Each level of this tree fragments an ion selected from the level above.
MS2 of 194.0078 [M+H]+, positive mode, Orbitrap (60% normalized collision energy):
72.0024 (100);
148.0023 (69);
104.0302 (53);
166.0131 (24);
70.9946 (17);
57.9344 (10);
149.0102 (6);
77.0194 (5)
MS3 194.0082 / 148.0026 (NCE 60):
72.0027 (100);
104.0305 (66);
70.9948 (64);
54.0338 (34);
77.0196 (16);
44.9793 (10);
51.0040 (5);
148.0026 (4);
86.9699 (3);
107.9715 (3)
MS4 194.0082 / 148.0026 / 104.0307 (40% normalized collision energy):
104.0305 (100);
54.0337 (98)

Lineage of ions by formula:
C6H6F2NO2S+, minus CH2O2 gives C5H4F2NS+, minus CS gives C4H4F2N+
formula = C6H5F2NO2S
smiles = Cc1csc(C(F)(F)C(=O)O)n1
